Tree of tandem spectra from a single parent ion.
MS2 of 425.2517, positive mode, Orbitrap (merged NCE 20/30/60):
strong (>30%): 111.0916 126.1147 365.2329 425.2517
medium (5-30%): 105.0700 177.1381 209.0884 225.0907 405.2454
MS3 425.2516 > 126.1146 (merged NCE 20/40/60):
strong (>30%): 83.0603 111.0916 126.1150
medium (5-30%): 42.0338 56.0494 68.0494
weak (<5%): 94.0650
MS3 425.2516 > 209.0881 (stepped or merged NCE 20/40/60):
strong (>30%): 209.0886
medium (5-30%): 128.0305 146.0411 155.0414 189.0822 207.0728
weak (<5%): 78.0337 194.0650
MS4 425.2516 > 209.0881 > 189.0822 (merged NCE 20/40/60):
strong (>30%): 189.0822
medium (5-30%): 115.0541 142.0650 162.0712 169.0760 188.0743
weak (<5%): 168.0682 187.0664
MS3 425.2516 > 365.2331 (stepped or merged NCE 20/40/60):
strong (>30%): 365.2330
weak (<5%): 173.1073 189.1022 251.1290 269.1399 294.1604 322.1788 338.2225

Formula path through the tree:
C22H32F3N4O+ -(C15H18F3N2O)-> C7H14N2+
C22H32F3N4O+ -(C11H21FN2O)-> C11H11F2N2+ -(FH)-> C11H10FN2+
C22H32F3N4O+ -(F3H3)-> C22H29N4O+
{"adduct": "[M+H]+", "formula": "C22H31F3N4O", "name": "1-(propan-2-yl)-4-[4-({1-[6-(trifluoromethyl)pyridin-3-yl]piperidin-4-yl}oxy)but-2-yn-1-yl]piperazine", "smiles": "CC(C)N1CCN(CC#CCOC2CCN(c3ccc(C(F)(F)F)nc3)CC2)CC1"}
